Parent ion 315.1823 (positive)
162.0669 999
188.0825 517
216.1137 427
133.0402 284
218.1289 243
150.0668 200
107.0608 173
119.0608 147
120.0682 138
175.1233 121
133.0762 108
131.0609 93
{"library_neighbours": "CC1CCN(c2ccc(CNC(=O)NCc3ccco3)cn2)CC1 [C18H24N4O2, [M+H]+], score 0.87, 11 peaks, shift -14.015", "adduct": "[M+H]+", "formula": "C17H22N4O2", "fragments": "216.1137 C12H14N3O+; 188.0825 C10H10N3O+; 162.0669 C8H8N3O+", "groups": "urea; pyridine; piperidine; furan", "smiles": "O=C(NCc1ccc(N2CCCCC2)nc1)NCc1ccco1", "instrument": "Bruker timsTOF Pro 2", "collision_energy": "60 eV", "ccs": "182.2"}
